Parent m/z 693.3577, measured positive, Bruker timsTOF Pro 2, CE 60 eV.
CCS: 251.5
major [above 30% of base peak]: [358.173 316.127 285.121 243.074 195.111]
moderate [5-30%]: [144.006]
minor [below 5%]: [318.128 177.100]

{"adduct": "[2M+Na]+", "formula": "C17H25N3O4", "rdbe": "7", "smiles": "CNC(=O)CC1(O)CCCN(C(=O)c2cccnc2OC(C)C)C1"}
